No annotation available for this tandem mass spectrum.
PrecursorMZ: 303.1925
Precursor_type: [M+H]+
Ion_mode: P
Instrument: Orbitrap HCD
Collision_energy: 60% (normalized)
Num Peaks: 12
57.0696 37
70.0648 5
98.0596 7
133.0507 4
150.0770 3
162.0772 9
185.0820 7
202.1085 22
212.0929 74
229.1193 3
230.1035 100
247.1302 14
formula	C15H22N6O
smiles	CC(C)(C)NC(=O)C1CCN(c2ncnc3c2cnn3C)C1
name	N-tert-butyl-1-{1-methyl-1H-pyrazolo[3,4-d]pyrimidin-4-yl}pyrrolidine-3-carboxamide
